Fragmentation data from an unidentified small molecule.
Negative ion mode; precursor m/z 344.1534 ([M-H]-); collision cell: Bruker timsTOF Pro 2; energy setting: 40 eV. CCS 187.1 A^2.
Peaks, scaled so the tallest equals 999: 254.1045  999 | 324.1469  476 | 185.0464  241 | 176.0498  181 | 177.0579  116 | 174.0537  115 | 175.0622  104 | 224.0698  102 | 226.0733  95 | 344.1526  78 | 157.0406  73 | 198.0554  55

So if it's [M-H]-, the molecule itself is 344.1534 + 1.0073 = 345.1607 Da.
Note: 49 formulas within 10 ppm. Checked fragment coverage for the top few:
C17H20FN5O2 +1.7 ppm, 100%
C13H25F2NO7 +2.2 ppm, 91%
C12H21ClFN9 +4.1 ppm, 96%
C13H28FNO6S -4.2 ppm, 91%
Fragment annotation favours C17H20FN5O2, with a +1.7 ppm error and RDBE of 10.
Peak-by-peak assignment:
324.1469 C17H18N5O2-, loss of hydrogen fluoride (FH)
254.1045 C13H12N5O-, loss of C4H7FO
226.0733 C11H8N5O-, loss of C6H11FO
185.0464 C9H5N4O-, loss of C8H14FNO
177.0579 C8H6FN4-, loss of C9H13NO2
Cleavage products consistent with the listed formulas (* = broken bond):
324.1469 *c1cc(-c2nc[nH]n2)ccc1NC(=O)C1CCCN1C(=O)CCC
254.1045 *c1cc(-c2nc[nH]n2)ccc1NC(=O)C1CCCN1*
185.0464 *C(=O)Nc1ccc(-c2nc[nH]n2)cc1*
177.0579 *Nc1ccc(-c2nc[nH]n2)cc1F
The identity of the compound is CCCC(=O)N1CCCC1C(=O)Nc1ccc(-c2nc[nH]n2)cc1F, formula C17H20FN5O2.
Configuration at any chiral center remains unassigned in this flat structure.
